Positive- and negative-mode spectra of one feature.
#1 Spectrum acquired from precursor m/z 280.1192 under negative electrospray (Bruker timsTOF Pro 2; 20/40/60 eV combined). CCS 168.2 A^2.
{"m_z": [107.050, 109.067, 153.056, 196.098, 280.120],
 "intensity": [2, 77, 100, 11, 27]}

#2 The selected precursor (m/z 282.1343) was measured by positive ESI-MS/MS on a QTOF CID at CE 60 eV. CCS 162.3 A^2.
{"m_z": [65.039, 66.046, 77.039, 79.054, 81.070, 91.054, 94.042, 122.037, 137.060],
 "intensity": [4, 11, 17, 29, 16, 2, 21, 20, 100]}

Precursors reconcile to 281.1265 from 280.1192 as [M-H]-, 281.1270 from 282.1343 as [M+H]+.
1. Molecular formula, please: C14H19NO5
2. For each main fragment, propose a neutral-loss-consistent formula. from the [M+H]+ precursor, 137.060 C8H9O2+; 122.037 C7H6O2+; 94.042 C6H6O+; 79.054 C6H7+; 77.039 C6H5+
3. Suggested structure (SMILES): CCc1cc(C)c(C(=O)N2CCOC(CC(=O)O)C2)o1
